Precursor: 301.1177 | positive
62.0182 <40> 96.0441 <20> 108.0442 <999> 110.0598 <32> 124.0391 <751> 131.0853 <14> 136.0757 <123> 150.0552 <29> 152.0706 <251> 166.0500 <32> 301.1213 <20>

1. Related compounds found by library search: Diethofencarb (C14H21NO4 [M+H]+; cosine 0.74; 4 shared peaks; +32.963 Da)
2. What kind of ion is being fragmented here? [M+H]+
3. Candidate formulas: C16H16N2O4 (-1.9 ppm), C8H18ClFN6O3 (-2.9 ppm), C15H19F2O2P (+4.5 ppm); 20 CHNOPSFCl formulas within 5 ppm
4. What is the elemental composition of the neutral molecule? C16H16N2O4
5. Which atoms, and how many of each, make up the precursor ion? C16H17N2O4+
6. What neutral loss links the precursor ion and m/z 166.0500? C8H9NO
7. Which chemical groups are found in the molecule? amide, phenol, benzene ring
8. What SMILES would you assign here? CC(=O)Nc1ccc(Oc2ccc(NC(C)=O)cc2O)cc1
9. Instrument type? Orbitrap ID-X
10. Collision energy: NCE 30%
